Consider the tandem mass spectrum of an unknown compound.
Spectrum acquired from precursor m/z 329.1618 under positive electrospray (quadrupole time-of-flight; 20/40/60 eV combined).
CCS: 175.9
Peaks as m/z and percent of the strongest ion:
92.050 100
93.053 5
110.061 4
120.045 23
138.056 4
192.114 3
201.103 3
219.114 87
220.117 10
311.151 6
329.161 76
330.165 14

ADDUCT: [M+H]+
FORMULA: C17H20N4O3
SMILES: C1(c2nc(C3CC3)no2)C(C)OCCN1C(=O)c1cccc(C)n1
